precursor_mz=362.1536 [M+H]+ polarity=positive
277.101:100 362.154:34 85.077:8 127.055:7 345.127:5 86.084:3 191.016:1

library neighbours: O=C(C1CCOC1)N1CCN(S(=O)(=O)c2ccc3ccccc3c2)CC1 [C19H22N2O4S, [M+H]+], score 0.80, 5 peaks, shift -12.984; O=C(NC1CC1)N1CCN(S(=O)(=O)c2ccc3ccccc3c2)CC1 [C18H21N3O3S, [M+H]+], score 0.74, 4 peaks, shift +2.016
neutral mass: 361.1460
formula: C18H23N3O3S
precursor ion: C18H24N3O3S+
fragments: 345.127 C18H21N2O3S+; 277.101 C14H17N2O2S+; 127.055 C10H7+; 86.084 C4H10N2+; 85.077 C4H9N2+
smiles: CC(C)(N)C(=O)N1CCN(S(=O)(=O)c2ccc3ccccc3c2)CC1
name: 2-amino-2-methyl-1-[4-(naphthalene-2-sulfonyl)piperazin-1-yl]propan-1-one
instrument: Bruker timsTOF Pro 2
collision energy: stepped 20/40/60 eV
ccs: 185.7
